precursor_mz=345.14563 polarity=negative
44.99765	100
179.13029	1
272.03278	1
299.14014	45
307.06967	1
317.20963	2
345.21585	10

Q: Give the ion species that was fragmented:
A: [M+HCOO]-
Q: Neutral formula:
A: C17H20N2O3
Q: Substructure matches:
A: amide; methoxy; benzene ring; pyridine
Q: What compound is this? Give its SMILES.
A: CCCOc1ccc(CNC(=O)c2cccnc2)cc1OC
Q: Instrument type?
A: Orbitrap ID-X
Q: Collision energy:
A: NCE 20%
